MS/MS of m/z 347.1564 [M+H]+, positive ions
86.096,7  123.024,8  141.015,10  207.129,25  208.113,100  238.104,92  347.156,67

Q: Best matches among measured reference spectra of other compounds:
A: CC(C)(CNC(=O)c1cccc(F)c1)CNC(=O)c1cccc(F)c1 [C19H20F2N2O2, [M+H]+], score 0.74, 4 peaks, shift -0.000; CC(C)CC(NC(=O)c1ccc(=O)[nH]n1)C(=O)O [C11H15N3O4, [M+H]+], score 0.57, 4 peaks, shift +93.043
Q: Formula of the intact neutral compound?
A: C19H20F2N2O2
Q: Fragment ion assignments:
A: 208.113 C12H15FNO+, 207.129 C12H16FN2+, 123.024 C7H4FO+, 86.096 C5H12N+
Q: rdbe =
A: 10
Q: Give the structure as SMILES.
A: CC(C)(CNC(=O)c1ccccc1F)CNC(=O)c1ccccc1F
Q: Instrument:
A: Orbitrap ID-X
Q: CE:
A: NCE 20%
